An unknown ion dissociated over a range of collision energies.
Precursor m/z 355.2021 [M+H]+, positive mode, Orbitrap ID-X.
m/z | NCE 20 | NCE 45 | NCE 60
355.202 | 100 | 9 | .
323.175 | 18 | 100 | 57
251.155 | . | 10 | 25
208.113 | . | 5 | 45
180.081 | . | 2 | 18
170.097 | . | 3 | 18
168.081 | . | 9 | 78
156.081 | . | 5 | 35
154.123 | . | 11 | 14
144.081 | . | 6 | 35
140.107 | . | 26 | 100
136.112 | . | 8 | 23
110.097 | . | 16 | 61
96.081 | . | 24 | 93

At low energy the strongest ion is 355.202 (C21H27N2O3+), but at high energy 140.107 (C8H14NO+) outgrows it.
FORMULA: C21H26N2O3
NAME: Minovincinine
SMILES: COC(=O)C1=C2Nc3ccccc3C23CCN2CCCC(C(C)O)(C1)C23
